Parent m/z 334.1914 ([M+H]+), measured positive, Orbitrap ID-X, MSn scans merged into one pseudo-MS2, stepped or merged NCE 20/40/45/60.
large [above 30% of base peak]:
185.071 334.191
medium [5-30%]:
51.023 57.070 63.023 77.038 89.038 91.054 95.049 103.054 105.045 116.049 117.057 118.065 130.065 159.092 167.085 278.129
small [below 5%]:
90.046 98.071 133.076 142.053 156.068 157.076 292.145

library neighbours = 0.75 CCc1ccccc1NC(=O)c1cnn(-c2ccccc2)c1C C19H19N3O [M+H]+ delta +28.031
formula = C21H23N3O
precursor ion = C21H24N3O+
fragments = 185.071 C11H9N2O+; 159.092 C10H11N2+; 130.065 C9H8N+
rdbe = 12
smiles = Cc1c(C(=O)Nc2ccc(C(C)(C)C)cc2)cnn1-c1ccccc1
